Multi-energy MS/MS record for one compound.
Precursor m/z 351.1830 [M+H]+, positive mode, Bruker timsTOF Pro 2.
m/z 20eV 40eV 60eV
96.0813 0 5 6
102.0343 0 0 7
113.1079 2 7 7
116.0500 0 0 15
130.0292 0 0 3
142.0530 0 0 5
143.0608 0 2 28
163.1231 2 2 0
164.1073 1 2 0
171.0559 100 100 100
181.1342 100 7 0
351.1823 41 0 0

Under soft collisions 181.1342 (C10H17N2O+) leads; under hard collisions 171.0559 (C10H7N2O+) leads.
1. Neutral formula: C20H22N4O2
2. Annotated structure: O=C(C1CC1)N1CC2CCC(C1)N2C(=O)c1ccccc1-c1ncc[nH]1
